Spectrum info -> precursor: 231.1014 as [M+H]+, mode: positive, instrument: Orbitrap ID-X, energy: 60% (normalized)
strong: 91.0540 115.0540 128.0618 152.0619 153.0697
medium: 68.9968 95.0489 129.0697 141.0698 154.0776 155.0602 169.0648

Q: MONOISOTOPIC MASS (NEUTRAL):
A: 230.0943
Q: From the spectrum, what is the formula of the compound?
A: C14H14O3
Q: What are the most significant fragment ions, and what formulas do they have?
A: 153.0697 C12H9+, 152.0619 C12H8+, 128.0618 C10H8+, 115.0540 C9H7+, 91.0540 C7H7+
Q: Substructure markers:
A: 91.0540 = benzyl/tropylium
Q: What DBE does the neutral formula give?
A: 8
Q: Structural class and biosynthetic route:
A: Shikimates and Phenylpropanoids; Styrylpyrones; Kavalactones and derivatives
Q: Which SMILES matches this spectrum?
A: C(=Cc1ccccc1)C1CC(OC)=CC(=O)O1
Q: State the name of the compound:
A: Kawain
Q: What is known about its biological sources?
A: Piper methysticum, Piper majusculum, Piper peltatum and others
